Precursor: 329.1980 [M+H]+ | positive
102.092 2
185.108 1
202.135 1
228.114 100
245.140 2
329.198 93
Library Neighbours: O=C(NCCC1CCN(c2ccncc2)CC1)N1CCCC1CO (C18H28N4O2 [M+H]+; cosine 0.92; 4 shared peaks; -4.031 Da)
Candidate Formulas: C9H26FN8O2P (+2.1 ppm), C18H24N4O2 (+2.4 ppm), C13H25ClN8 (+5.0 ppm), C13H22F2N8 (-8.6 ppm); 30 CHNOPSFCl formulas within 10 ppm
Formula: C18H24N4O2
Groups: alcohol, urea, benzene ring, pyrazole
Smiles: Cc1ccc(C)c(-n2ncc(NC(=O)NC3(CO)CCC3)c2C)c1
Instrument: Bruker timsTOF Pro 2
Collision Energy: 20 eV
Ccs: 185.3
